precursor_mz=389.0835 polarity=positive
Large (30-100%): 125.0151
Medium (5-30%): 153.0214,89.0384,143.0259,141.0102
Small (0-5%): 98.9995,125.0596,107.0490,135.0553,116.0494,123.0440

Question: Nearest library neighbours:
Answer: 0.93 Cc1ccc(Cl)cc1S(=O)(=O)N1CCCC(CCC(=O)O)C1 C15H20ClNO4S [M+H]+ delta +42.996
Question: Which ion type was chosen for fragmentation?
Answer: [M+H]+
Question: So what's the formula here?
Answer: C18H17ClN4O2S
Question: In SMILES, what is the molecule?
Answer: Cc1ccc(Cl)cc1S(=O)(=O)N1CC(n2cc(-c3ccccc3)nn2)C1
Question: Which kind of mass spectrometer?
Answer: Orbitrap ID-X
Question: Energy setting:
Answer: NCE 60%
